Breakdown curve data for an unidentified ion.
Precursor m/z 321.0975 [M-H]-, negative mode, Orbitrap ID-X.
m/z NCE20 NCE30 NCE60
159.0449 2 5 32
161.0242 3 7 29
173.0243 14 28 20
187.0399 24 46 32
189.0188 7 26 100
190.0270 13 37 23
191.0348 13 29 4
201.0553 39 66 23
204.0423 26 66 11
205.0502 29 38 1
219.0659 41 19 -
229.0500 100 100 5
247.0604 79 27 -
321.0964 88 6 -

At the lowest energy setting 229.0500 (C13H9O4-) is the base peak; at the highest, 189.0188 (C10H5O4-) is.
formula	C16H18O7
smiles	CC1OC(CCO)CC2(O)C(=O)c3cccc(O)c3C(=O)C12O
reported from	Streptomyces hebeiensis
